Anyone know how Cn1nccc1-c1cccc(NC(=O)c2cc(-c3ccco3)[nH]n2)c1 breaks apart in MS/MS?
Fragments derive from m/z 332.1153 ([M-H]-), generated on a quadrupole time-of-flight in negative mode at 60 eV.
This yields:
s (30-100%) at m/z 92.0148.
m (5-30%) at m/z 105.0461 / 65.0148 / 64.0194 / 196.0882.
w (0-5%) at m/z 79.0196 / 172.0885 / 133.0426 / 78.0353 / 181.0669.
Collision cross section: 187.5
